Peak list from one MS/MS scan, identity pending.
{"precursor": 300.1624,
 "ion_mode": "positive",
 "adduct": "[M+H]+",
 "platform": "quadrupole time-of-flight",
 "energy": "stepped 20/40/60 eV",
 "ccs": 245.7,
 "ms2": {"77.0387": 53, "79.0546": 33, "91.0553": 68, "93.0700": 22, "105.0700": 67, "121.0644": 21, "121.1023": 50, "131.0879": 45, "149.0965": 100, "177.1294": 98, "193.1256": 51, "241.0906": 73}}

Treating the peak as [M+H]+ leaves a neutral of 300.1624 - 1.0073 = 299.1551 Da.
Taking C15H25NO3S from the 24 candidates at 10 ppm (-1.3 ppm error, RDBE 4).
The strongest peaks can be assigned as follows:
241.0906 C12H17O3S+, loss of C3H9N
149.0965 C10H13O+, loss of C5H13NO2S
105.0700 C8H9+, loss of C7H17NO3S
91.0553 C7H7+, loss of C8H19NO3S; benzyl/tropylium
77.0387 C6H5+, loss of C9H21NO3S; phenyl
Proposed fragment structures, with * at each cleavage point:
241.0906 *S(=O)(=O)c1cc(C(C)C)c(OCC)cc1C
149.0965 *Oc1cc(C)c(*)cc1C(C)C
The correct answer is 4-ethoxy-2-methyl-N,5-bis(propan-2-yl)benzene-1-sulfonamide, C15H25NO3S, SMILES CCOc1cc(C)c(S(=O)(=O)NC(C)C)cc1C(C)C.
